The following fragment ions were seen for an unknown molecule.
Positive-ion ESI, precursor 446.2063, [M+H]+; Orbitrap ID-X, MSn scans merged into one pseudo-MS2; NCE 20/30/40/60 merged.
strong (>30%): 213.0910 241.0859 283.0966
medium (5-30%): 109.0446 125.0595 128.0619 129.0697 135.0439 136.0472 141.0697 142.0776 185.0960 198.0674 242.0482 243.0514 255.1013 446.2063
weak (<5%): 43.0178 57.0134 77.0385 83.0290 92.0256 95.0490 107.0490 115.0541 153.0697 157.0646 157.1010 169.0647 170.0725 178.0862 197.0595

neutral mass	445.2002
fragments	283.0966 C17H15O4+; 241.0859 C15H13O3+; 213.0910 C14H13O2+
diagnostic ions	77.0385 = phenyl
formula	C26H27N3O4
groups	amide, benzene ring, pyridine, piperazine, furan
smiles	Cc1oc2cc3oc(=O)c(CCC(=O)N4CCN(c5ccccn5)CC4)c(C)c3cc2c1C
